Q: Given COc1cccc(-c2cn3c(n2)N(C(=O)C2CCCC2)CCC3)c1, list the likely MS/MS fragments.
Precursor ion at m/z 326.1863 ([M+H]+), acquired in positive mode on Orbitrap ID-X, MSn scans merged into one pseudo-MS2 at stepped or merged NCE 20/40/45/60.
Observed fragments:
big peaks: 230.1288 [C13H16N3O+] 326.1856 [C19H24N3O2+] | mid-size peaks: 187.1102 [C11H13N3+] 202.0974 [C11H12N3O+] 215.1053 [C12H13N3O+] 69.0696 [C5H9+] 159.0790 [C9H9N3+] 187.0739 [C10H9N3O+] | small peaks: 133.0521 186.1025 [C11H12N3+] 203.1178 [C12H15N2O+] 148.0755
